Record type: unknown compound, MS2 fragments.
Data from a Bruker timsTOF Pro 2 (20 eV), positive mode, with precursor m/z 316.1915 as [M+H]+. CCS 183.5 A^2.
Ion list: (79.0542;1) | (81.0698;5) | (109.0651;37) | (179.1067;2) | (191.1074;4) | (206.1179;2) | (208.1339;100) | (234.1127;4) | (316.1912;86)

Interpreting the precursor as [M+H]+ gives M = 316.1915 - 1.0073, i.e. 315.1842 Da.
For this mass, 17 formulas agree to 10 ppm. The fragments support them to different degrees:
C19H25NO3 +2.5 ppm, 100%
C14H26ClN5O +5.2 ppm, 100%
C13H26N5O2P +5.7 ppm, 100%
Result: C19H25NO3 (+2.5 ppm, RDBE 8). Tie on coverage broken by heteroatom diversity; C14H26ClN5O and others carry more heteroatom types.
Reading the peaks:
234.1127 C13H16NO3+, loss of C6H10
208.1339 C12H18NO2+, loss of C7H8O
191.1074 C12H15O2+, loss of C7H11NO
109.0651 C7H9O+, loss of C12H17NO2
81.0698 C6H9+, loss of C13H17NO3
Annotation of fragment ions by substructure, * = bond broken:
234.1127 *C(=O)N1CCC(c2cc(OC)cc(OC)c2)C1
208.1339 *N1CCC(c2cc(OC)cc(OC)c2)C1
191.1074 *CCC(C*)c1cc(OC)cc(OC)c1
109.0651 *C(=O)C1C2CCCC21
The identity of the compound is COc1cc(OC)cc(C2CCN(C(=O)C3C4CCCC43)C2)c1, formula C19H25NO3.
